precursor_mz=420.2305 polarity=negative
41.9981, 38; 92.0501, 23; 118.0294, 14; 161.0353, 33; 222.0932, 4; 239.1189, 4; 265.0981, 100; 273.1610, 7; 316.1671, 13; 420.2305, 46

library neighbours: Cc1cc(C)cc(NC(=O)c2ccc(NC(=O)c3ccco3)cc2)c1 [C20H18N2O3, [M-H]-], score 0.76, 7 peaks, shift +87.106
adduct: [M-H]-
formula: C25H31N3O3
fragments: 316.1671 C17H22N3O3-; 273.1610 C16H21N2O2-; 265.0981 C16H13N2O2-; 222.0932 C15H12NO-; 161.0353 C8H5N2O2-; 118.0294 C7H4NO-; 92.0501 C6H6N-; 41.9981 CNO-
rdbe: 12
smiles: O=C(NCCc1ccccc1)c1ccc(NC(=O)N2CCC(C3CCOCC3)C2)cc1
instrument: Orbitrap ID-X
collision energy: NCE 45
